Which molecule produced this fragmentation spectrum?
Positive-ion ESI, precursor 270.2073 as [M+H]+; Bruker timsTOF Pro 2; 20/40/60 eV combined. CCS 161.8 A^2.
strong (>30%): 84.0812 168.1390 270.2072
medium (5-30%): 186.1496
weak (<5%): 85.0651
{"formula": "C15H27NO3", "smiles": "CC(C)CC(=O)N1CCC(OCC2CCCO2)CC1"}
